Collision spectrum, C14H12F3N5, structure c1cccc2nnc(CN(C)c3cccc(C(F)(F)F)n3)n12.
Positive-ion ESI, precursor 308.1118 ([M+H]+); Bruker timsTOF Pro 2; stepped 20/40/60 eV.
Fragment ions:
peak_list <- data.frame(moz = c(78.034, 120.056, 126.015, 128.031, 132.056, 142.047, 146.022, 149.051, 169.058, 189.064, 214.059, 308.112),
  abundance = c(73, 76, 60, 159, 57, 127, 141, 76, 198, 1000, 67, 874),
  ann = c("C5H4N+", "C6H6N3+", "C6H2F2N+", "C6H4F2N+", "C7H6N3+", "C7H6F2N+", "C6H3F3N+", "C8H6FN2+", "C8H7F2N2+", "C8H8F3N2+", NA, "C14H13F3N5+"))
Collision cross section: 158.2
